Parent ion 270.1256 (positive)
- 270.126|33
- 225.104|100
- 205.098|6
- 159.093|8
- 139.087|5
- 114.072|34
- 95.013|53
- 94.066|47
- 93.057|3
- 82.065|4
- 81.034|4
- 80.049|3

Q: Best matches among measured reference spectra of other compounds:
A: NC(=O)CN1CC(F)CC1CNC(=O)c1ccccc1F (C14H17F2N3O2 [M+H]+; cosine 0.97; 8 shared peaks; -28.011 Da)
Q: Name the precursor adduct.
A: [M+H]+
Q: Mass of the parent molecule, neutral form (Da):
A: 269.1176
Q: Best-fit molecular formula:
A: C12H16FN3O3
Q: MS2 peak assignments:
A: 225.104 C11H14FN2O2+; 159.093 C7H12FN2O+; 114.072 C6H9FN+; 95.013 C5H3O2+; 94.066 C6H8N+
Q: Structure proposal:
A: NC(=O)CN1CC(F)CC1CNC(=O)c1ccco1
Q: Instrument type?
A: Bruker timsTOF Pro 2
Q: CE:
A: stepped 20/40/60 eV
Q: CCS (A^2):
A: 156.0
